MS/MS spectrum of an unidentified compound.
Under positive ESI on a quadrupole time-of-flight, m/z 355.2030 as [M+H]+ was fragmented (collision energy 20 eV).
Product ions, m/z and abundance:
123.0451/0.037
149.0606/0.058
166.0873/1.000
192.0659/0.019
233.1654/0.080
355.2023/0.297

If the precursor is [M+H]+, then M = 355.2030 - 1.0073 = 354.1957 Da.
Mass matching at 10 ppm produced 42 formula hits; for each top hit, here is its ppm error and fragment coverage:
C18H27FN2O4 +0.7 ppm, 100%
C14H26N8OS +2.0 ppm, 100%
C21H26N2O3 +3.9 ppm, 100%
C18H30N2O3S -5.6 ppm, 100%
C16H27ClN6O +6.3 ppm, 100%
Tie-break: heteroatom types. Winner C21H26N2O3 (+3.9 ppm, RDBE 10); runner-up C18H27FN2O4 needs more element kinds.
Top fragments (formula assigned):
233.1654 C14H21N2O+, loss of C7H6O2
166.0873 C9H12NO2+, loss of C12H15NO
149.0606 C9H9O2+, loss of C12H18N2O
123.0451 C7H7O2+, loss of C14H20N2O
Assign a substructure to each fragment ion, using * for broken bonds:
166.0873 *N1CCOc2cc(O)ccc2C1
149.0606 *CCOc1cc(O)ccc1C*
Final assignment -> N-(2,2-dimethyl-3-phenylpropyl)-8-hydroxy-2,3,4,5-tetrahydro-1,4-benzoxazepine-4-carboxamide, C21H26N2O3, CC(C)(CNC(=O)N1CCOc2cc(O)ccc2C1)Cc1ccccc1
